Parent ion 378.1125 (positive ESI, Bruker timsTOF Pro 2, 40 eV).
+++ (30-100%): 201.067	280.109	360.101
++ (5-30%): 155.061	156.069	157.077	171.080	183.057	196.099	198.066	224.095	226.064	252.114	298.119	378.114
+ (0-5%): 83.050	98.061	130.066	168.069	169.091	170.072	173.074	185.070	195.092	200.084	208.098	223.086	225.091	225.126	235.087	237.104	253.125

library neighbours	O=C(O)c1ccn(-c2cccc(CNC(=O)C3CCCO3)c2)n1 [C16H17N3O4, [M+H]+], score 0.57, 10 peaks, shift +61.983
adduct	[M+H]+
candidate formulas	C17H19N3O5S (+1.8 ppm), C18H20NO6P (+6.4 ppm), C11H19ClF3N5O4 (-6.7 ppm), C12H23Cl2F2N5S (+8.7 ppm), C14H29Cl2NO2S2 (+9.4 ppm); 125 CHNOPSFCl formulas within 10 ppm
formula	C17H19N3O5S
fragments	360.101 C17H18N3O4S+, 280.109 C16H14N3O2+, 201.067 C11H9N2O2+
smiles	O=S(C)(=O)C1(C(=O)NCc2cccc(-n3ccc(C(=O)O)n3)c2)CCC1
